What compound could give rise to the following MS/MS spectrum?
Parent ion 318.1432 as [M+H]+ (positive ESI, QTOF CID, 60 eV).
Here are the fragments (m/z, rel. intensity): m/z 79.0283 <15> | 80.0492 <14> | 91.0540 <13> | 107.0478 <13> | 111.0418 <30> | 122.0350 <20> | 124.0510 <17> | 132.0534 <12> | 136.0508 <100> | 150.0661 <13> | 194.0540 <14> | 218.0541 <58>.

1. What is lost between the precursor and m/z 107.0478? C7H12F3N3O
2. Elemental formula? C14H18F3N3O2
3. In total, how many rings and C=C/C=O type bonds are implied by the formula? 6
4. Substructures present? aniline nitrogen, morpholine, trifluoromethyl
5. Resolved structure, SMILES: CC1CN(c2ccc(OCC(F)(F)F)nn2)CC(C2CC2)O1
